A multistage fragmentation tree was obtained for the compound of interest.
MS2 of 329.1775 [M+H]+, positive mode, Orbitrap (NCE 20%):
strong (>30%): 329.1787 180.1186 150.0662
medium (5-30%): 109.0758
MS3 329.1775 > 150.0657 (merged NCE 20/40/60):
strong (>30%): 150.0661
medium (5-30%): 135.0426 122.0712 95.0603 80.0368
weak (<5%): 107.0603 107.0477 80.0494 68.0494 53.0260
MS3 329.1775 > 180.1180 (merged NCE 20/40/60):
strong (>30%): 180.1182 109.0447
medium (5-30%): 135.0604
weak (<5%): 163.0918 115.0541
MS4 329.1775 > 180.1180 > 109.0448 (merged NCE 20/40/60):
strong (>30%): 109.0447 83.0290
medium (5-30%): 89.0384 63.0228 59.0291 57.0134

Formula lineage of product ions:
C18H22FN4O+ -(C11H14FN)-> C7H8N3O+
C18H22FN4O+ -(C7H7N3O)-> C11H15FN+ -(C4H9N)-> C7H6F+
- Give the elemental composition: C18H21FN4O
- Name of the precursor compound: N-(2-ethylpyrimidin-5-yl)-3-[(4-fluorophenyl)methyl]pyrrolidine-1-carboxamide
- Output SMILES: CCc1ncc(NC(=O)N2CCC(Cc3ccc(F)cc3)C2)cn1
